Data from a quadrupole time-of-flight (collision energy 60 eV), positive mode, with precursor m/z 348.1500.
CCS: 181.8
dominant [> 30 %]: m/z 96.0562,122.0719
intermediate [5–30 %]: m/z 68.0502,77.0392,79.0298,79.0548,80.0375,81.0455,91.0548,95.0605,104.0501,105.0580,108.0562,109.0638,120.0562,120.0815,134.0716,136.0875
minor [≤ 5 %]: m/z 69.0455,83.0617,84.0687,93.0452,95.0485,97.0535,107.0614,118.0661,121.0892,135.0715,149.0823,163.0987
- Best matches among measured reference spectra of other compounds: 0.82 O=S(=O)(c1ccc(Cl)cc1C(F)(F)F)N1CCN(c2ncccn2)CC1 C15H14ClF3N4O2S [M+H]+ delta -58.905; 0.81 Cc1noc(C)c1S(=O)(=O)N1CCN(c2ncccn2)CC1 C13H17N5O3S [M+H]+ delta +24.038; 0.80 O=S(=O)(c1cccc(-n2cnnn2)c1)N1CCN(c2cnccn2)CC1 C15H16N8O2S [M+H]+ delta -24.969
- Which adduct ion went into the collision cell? [M+H]+
- What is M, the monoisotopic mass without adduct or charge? 347.1416
- Formula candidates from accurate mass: C11H25NO11 (-0.1 ppm), C16H21N5O2S (+3.2 ppm), C20H23ClFNO (-7.2 ppm), C10H26FN5O3S2 (-9.8 ppm); 63 CHNOPSFCl formulas within 10 ppm
- MolecularFormula: C16H21N5O2S
- Assign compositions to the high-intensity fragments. 122.0719 C6H8N3+; 120.0562 C6H6N3+; 105.0580 C7H7N+; 96.0562 C4H6N3+; 81.0455 C4H5N2+; 79.0298 C4H3N2+; 77.0392 C6H5+; 68.0502 C4H6N+
- What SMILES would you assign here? n1ccnc(N2CCN(S(=O)(=O)c3cccc(N(C)C)c3)CC2)c1
